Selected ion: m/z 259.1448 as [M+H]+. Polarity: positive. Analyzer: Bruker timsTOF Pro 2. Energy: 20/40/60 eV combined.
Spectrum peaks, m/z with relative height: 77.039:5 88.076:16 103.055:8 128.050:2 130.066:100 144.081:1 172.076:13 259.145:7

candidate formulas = C15H18N2O2 (+2.7 ppm), C10H19ClN6 (+6.0 ppm), C9H20F2N2O4 (-6.2 ppm); 13 CHNOPSFCl formulas within 10 ppm
formula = C15H18N2O2
precursor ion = C15H19N2O2+
fragments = 172.076 C11H10NO+, 130.066 C9H8N+, 88.076 C4H10NO+, 77.039 C6H5+
neutral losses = C4H9NO (morpholine) to 172.076
smiles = O=C(CCc1c[nH]c2ccccc12)N1CCOCC1
name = 3-(1H-indol-3-yl)-1-(morpholin-4-yl)propan-1-one
